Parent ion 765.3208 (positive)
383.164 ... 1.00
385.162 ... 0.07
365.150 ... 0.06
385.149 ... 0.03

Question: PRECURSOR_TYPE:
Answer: [2M+H]+
Question: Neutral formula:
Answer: C18H26N2O5S
Question: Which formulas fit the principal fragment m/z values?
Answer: 383.164 C18H27N2O5S+
Question: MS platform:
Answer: Bruker timsTOF Pro 2
Question: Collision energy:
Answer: 20 eV
Question: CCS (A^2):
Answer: 269.6
